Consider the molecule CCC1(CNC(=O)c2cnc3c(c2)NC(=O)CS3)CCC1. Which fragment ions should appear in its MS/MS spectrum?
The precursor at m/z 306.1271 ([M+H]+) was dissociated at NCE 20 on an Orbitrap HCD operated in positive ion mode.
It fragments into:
| m/z | rel. int. |
|---|---|
| 306.127 | 100 |
| 210.033 | 11 |
| 193.006 | 3 |
| 55.054 | 3 |
